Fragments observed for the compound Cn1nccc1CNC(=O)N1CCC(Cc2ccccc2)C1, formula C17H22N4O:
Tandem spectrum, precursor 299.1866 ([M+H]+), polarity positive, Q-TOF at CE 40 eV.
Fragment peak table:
138.067[100] C6H8N3O+
95.061[78] C5H7N2+
145.102[29] C11H13+
91.055[21] C7H7+
117.071[18] C9H9+
162.129[10] C11H16N+
143.087[10] C11H11+
83.061[7] C4H7N2+
188.108[5] C12H14NO+
130.078[3] C10H10+
105.070[2] C8H9+
CCS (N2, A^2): 179.8
